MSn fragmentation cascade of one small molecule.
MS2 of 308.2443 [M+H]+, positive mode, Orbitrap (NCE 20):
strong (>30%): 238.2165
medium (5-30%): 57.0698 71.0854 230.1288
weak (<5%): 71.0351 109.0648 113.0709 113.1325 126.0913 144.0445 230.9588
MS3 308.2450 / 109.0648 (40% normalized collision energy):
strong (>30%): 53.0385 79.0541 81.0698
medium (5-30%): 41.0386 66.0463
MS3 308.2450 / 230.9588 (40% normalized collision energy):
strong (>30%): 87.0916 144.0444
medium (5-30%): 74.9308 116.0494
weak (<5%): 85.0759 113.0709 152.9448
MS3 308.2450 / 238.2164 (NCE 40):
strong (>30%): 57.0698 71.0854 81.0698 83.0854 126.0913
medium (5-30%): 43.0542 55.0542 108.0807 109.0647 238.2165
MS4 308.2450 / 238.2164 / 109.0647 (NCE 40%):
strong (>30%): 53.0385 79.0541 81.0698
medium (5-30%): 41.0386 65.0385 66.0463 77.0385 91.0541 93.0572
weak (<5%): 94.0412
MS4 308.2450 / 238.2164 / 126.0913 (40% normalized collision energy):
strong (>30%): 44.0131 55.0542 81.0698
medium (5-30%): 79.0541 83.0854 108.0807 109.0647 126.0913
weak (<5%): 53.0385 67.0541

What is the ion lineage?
C16H30N5O+, minus C9H21N5 gives C7H9O+
C16H30N5O+, minus CH2N4 gives C15H28NO+, minus C8H19N gives C7H9O+
C16H30N5O+, minus CH2N4 gives C15H28NO+, minus C8H16 gives C7H12NO+
What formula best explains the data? C16H29N5O. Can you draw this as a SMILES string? CC(C)CCCC(C)NC(=O)C1(n2cnnn2)CCCCC1.
